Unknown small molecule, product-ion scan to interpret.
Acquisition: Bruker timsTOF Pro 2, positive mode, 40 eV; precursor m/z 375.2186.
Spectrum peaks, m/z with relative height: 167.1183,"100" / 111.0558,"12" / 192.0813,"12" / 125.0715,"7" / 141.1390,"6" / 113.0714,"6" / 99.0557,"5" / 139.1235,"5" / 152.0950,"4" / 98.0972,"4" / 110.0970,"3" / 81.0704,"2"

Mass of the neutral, [M+H]+ basis: 375.2186 - 1.0073 = 374.2113 Da
51 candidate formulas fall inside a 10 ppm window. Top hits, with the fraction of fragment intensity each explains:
C20H27FN4O2 -1.3 ppm, 93%
C23H26N4O +1.8 ppm, 100%
C13H24F2N10O +2.8 ppm, 100%
C12H26N10O4 -6.7 ppm, 93%
Coverage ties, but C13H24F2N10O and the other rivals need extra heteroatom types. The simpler C23H26N4O is right (+1.8 ppm; RDBE 13).
Fragment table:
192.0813 C14H10N+, loss of C9H17N3O
167.1183 C9H15N2O+, loss of C14H12N2
152.0950 C8H12N2O+, loss of C15H15N2
141.1390 C8H17N2+, loss of C15H10N2O
139.1235 C8H15N2+, loss of C15H12N2O
113.0714 C5H9N2O+, loss of C18H18N2
111.0558 C5H7N2O+, loss of C18H20N2
99.0557 C4H7N2O+, loss of C19H20N2
98.0972 C6H12N+, loss of C17H15N3O
The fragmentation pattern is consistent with C1CC2CN(C(=O)NCc3ccc(-c4ccccc4C#N)cc3)CCC1N2C, formula C23H26N4O.
